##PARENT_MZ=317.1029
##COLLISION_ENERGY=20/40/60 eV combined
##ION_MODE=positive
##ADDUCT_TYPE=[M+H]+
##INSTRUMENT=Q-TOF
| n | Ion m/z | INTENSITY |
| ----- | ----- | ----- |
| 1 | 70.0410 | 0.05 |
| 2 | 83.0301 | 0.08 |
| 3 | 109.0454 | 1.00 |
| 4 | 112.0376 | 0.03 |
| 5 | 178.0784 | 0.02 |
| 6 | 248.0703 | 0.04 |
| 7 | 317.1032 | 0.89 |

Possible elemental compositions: C11H22Cl2N2O4 (-0.1 ppm), C13H12F4N4O (+2.8 ppm), C12H18Cl2N6 (-4.4 ppm), C15H13FN4O3 (-4.9 ppm), C12H20ClF3N2S (-10.0 ppm); 62 CHNOPSFCl formulas within 10 ppm. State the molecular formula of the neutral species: C13H12F4N4O. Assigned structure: O=C(Cn1cncn1)N(Cc1ccc(F)cc1)CC(F)(F)F.
